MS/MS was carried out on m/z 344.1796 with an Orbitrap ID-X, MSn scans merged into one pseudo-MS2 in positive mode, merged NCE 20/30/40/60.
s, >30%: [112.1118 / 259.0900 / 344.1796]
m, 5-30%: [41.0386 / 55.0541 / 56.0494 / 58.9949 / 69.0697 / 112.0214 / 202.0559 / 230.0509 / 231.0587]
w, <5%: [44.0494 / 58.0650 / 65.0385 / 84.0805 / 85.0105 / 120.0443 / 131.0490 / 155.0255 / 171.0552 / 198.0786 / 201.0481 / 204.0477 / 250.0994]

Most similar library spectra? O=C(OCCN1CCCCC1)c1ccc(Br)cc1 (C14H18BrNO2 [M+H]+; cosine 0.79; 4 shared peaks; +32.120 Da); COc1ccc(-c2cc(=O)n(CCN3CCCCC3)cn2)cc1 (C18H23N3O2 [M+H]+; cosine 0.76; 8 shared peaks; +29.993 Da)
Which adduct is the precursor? [M+H]+
Formulas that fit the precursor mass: C19H25N3OS (+1.4 ppm), C16H26FN3O2S (-1.9 ppm), C17H27FNO3P (+3.1 ppm), C16H23F6N (-3.3 ppm); 19 CHNOPSFCl formulas within 5 ppm
Determine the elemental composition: C19H25N3OS
Neutral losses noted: C5H11N (piperidine) to 259.0900
Elucidated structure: CCOc1ccc(-c2ccc(SCCN3CCCCC3)nn2)cc1
